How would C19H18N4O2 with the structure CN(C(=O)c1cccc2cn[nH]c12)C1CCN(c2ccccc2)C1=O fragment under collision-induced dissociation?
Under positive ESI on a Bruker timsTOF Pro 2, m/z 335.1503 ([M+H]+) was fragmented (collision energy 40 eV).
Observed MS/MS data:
<pre>
90.034	7% C6H4N+,
117.045	17% C7H5N2+,
145.040	100% C8H5N2O+
</pre>
CCS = 179.8
